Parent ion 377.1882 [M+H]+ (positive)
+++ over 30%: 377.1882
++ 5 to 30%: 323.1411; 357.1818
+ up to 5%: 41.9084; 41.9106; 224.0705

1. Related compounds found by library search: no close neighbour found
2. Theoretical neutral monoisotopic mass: 376.1812
3. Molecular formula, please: C21H21FN6
4. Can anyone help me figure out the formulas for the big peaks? 357.1818 C21H21N6+, 323.1411 C17H16FN6+
5. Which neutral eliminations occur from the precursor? FH (hydrogen fluoride) to 357.1818
6. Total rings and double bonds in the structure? 14
7. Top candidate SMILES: Cc1c(F)c(Nc2ccc(-c3cn(C)cn3)cn2)cc2c1ncn2CC1CC1
8. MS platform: Orbitrap ID-X
9. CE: NCE 20%
